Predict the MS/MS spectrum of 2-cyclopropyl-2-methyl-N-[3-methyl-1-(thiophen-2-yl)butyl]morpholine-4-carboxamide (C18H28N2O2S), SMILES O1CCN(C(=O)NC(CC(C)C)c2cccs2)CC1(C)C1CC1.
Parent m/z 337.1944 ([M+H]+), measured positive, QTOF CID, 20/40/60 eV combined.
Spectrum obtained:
[97.011 (100); 100.076 (3); 142.123 (14); 153.074 (11); 168.102 (7); 185.129 (15); 253.191 (12); 337.194 (4)]
